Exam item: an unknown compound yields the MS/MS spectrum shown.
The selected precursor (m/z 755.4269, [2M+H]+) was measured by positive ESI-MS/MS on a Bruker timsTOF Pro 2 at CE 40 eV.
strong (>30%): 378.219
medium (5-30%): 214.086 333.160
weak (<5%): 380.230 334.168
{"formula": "C23H27N3O2", "smiles": "Cc1cc(CN(C)C)cc(NC(=O)CCCc2ncc(-c3ccccc3)o2)c1"}
